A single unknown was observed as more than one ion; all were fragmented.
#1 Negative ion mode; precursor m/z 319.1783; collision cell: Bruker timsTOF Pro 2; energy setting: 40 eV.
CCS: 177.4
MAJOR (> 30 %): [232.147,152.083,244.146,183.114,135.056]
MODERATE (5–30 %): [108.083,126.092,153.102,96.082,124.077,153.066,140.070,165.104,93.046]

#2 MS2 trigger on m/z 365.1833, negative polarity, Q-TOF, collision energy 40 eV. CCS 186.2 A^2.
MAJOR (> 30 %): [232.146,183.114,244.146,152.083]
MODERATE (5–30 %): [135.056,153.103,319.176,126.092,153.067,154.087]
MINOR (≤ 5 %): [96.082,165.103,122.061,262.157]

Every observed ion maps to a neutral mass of 320.1856 from 319.1783 as [M-H]-, 320.1851 from 365.1833 as [M+HCOO]-.
- What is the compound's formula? C16H24N4O3
- Main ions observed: from the [M+HCOO]- precursor, 244.146 C14H18N3O-; 232.146 C13H18N3O-; 183.114 C9H15N2O2-; 152.083 C7H10N3O-; 135.056 C7H7N2O-
- In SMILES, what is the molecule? CNC(=O)C12CCOCC1CN(C(=O)CCc1cncn1C)C2
